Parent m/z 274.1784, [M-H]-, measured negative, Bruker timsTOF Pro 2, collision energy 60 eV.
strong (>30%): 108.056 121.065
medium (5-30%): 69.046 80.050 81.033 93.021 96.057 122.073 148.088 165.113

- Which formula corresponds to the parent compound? C13H21N7
- Deduced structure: CCn1ncnc1CN1CCCCC1c1n[nH]c(C)n1
